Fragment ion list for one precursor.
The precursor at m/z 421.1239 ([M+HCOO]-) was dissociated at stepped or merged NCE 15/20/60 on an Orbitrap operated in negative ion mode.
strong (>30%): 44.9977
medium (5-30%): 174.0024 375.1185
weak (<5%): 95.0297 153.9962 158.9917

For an [M+HCOO]- ion, the uncharged species has mass 421.1239 - 44.9982 = 376.1257 Da.
Mass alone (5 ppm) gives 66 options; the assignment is C19H21FN2O3S, error 0.0 ppm, RDBE 10.
Fragment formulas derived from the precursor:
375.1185 C19H20FN2O3S-, loss of formic acid from the adduct (CH2O2)
153.9962 C6H4NO2S-, loss of C14H18FNO3
95.0297 C6H4F-, loss of C14H18N2O5S
Which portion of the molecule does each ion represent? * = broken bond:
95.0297 *c1ccccc1F
With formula C19H21FN2O3S, the structure that explains the spectrum is O=C(NCc1ccccc1)C1CCN(S(=O)(=O)c2ccccc2F)CC1.
